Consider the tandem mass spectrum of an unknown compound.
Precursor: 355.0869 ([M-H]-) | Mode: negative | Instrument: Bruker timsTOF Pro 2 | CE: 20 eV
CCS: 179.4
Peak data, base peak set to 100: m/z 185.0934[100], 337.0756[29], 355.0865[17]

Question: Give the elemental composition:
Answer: C16H18ClFN2O4
Question: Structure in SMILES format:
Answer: CNC(=O)C1CCC(C(=O)O)N(C(=O)Cc2ccc(Cl)c(F)c2)C1
